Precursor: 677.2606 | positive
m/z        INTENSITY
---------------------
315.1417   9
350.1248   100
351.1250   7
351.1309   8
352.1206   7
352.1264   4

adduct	[2M+Na]+
formula	C15H22ClN3O3
instrument	Bruker timsTOF Pro 2
collision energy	60 eV
ccs	237.1
